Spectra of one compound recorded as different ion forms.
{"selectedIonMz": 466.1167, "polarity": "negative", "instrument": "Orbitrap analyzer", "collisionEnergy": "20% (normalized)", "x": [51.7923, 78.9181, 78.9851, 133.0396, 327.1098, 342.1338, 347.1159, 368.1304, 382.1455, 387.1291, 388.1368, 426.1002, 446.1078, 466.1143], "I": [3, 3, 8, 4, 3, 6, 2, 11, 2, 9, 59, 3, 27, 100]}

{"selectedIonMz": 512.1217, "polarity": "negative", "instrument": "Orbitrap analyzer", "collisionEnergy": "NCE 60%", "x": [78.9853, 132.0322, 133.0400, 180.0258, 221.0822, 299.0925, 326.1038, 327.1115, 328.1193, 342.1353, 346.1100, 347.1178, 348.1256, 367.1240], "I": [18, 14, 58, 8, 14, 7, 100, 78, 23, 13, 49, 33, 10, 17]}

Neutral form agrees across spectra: 467.1240 from 466.1167 as [M-H]-, 467.1235 from 512.1217 as [M+HCOO]-.
Formula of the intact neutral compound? C20H20F3N5O3S
Major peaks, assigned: from the [M+HCOO]- precursor, 78.9853 CH3O2S-
Elucidated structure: CN(c1cccc(CNc2nc(Nc3ccc(O)cc3)ncc2C(F)(F)F)c1)S(C)(=O)=O
